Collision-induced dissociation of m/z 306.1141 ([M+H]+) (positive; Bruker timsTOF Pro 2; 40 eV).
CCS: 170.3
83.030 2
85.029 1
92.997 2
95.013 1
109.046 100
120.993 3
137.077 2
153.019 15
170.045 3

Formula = C16H16FNO4
Fragments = 170.045 C7H8NO4+; 153.019 C7H5O4+; 109.046 C7H6F+
Diagnostic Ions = 109.046 = fluorobenzyl
Smiles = COC(=O)c1coc(C(=O)NC(C)Cc2ccc(F)cc2)c1
